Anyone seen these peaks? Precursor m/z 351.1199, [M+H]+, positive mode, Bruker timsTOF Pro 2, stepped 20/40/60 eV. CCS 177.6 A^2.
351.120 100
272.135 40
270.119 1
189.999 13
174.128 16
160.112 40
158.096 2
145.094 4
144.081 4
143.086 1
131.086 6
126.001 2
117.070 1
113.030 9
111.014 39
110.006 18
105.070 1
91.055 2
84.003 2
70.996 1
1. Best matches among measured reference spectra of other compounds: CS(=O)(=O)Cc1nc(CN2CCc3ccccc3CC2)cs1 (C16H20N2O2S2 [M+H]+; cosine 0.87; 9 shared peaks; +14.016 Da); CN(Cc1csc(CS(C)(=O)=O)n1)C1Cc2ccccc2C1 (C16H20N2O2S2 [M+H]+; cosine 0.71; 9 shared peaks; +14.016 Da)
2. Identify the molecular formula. C17H22N2O2S2
3. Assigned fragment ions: 272.135 C16H20N2S+, 174.128 C12H16N+, 160.112 C11H14N+, 111.014 C5H5NS+, 110.006 C5H4NS+
4. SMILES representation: CC1(C)CN(Cc2csc(CS(C)(=O)=O)n2)Cc2ccccc21
